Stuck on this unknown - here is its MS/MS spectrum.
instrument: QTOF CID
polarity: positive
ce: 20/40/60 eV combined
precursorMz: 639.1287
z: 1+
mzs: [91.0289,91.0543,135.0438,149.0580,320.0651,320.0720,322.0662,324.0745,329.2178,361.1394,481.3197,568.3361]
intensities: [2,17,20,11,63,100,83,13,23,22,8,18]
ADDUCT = [2M+H]+
FORMULA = C16H14ClNO4
SMILES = c1cc(COC)cc(C(=O)Nc2ccc(C(=O)O)c(Cl)c2)c1
